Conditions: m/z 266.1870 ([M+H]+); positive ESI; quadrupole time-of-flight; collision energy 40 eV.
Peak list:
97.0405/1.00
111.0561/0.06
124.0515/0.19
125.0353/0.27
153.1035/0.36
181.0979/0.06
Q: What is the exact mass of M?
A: 265.1790
Q: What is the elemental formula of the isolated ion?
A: C14H24N3O2+
Q: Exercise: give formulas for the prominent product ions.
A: 153.1035 C8H13N2O+; 125.0353 C5H5N2O2+; 97.0405 C4H5N2O+
Q: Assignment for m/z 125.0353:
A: C5H5N2O2+
Q: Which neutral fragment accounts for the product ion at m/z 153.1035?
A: C6H11NO
Q: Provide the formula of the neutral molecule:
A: C14H23N3O2
Q: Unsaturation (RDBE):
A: 5
Q: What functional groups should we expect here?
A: amide, pyrazole
Q: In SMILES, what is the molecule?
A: CC(C)Cn1[nH]c(CC(=O)NC2CCCC2)cc1=O
